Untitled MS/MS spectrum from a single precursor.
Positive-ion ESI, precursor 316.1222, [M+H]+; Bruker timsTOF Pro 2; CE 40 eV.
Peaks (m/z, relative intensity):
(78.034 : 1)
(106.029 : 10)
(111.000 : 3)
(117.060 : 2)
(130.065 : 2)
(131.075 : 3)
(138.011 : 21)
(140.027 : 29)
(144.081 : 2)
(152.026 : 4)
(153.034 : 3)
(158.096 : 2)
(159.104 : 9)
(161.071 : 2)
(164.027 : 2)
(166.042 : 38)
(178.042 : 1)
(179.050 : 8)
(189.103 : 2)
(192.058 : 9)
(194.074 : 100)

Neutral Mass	315.1138
Precursor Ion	C17H19ClN3O+
Formula	C17H18ClN3O
Smiles	O=C(NC1CCN(c2ccc(Cl)cc2)CC1)c1ccncc1
Name	N-[1-(4-chlorophenyl)piperidin-4-yl]pyridine-4-carboxamide
